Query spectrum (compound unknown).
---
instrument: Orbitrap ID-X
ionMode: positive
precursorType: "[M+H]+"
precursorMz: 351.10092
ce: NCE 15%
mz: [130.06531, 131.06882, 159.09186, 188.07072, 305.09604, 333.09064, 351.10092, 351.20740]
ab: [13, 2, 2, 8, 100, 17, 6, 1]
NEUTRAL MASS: 350.0936
PRECURSOR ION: C16H19N2O5S+
FRAGMENTS: 333.09064 C16H17N2O4S+; 305.09604 C15H17N2O3S+; 188.07072 C11H10NO2+; 130.06531 C9H8N+
NEUTRAL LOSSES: H2O (water) to 333.09064; CH2O2 (formic acid (or H2O + CO)) to 305.09604
DIAGNOSTIC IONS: 130.06531 = indolylmethyl (quinolinium)
FORMULA: C16H18N2O5S
RDBE: 9
GROUPS: carboxylic acid; amide; sulfone; benzene ring; indole
SMILES: C(=O)(NC(Cc1c[nH]c2ccccc12)C(=O)O)C1CCS(=O)(=O)C1
